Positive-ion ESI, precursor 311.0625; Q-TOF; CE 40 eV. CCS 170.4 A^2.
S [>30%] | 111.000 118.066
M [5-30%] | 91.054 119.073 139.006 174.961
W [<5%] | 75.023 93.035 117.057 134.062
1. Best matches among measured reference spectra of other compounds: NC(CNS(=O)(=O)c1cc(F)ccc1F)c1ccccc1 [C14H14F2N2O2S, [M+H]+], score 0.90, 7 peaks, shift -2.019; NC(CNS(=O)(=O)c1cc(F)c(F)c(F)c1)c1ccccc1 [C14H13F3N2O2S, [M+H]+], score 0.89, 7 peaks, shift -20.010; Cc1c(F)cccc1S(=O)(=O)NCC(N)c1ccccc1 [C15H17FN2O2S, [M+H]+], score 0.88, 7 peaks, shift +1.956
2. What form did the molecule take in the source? [M+H]+
3. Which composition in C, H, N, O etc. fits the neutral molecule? C14H15ClN2O2S
4. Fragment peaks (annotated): 174.961 C6H4ClO2S+, 119.073 C8H9N+, 118.066 C8H8N+, 117.057 C8H7N+, 111.000 C6H4Cl+, 91.054 C7H7+, 75.023 C6H3+
5. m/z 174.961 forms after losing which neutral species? C8H12N2
6. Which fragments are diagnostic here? 91.054 = benzyl/tropylium
7. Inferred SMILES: NC(CNS(=O)(=O)c1ccccc1Cl)c1ccccc1
8. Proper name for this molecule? N-(2-amino-2-phenylethyl)-2-chlorobenzene-1-sulfonamide
